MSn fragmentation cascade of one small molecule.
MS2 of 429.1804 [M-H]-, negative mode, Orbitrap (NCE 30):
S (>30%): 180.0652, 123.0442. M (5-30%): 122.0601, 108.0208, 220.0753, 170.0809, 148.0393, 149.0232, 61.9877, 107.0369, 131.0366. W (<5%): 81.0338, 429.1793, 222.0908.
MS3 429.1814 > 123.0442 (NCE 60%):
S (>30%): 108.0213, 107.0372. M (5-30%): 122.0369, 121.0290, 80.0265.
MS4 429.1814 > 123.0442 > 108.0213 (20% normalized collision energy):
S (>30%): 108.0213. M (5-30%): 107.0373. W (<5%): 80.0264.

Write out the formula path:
C26H25N2O4- -(C19H18N2O2)-> C7H7O2- -(CH3)-> C6H4O2-
formula	C26H26N2O4
smiles	COc1ccc(C(CNC(=O)COc2ccccc2OC)c2c[nH]c3ccccc23)cc1
name	N-[2-(1H-indol-3-yl)-2-(4-methoxyphenyl)ethyl]-2-(2-methoxyphenoxy)acetamide
